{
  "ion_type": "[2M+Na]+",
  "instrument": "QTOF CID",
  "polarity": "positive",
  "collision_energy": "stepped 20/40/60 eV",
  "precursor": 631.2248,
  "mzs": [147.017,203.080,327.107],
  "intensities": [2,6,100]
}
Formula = C14H16N4O4
Precursor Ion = C28H32N8NaO8+
Smiles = Cc1cc(NC(=O)N(C)C(C)c2cccc([N+](=O)[O-])c2)no1
